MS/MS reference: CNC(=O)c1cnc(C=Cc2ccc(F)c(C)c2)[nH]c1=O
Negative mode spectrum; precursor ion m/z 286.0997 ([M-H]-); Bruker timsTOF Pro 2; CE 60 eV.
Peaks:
95.0252,29 <C4H3N2O->|140.0497,38|158.0423,28|160.0572,84|172.0559,100|174.0721,22|183.0630,11|227.0635,43 <C13H8FN2O->.
Collision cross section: 173.4
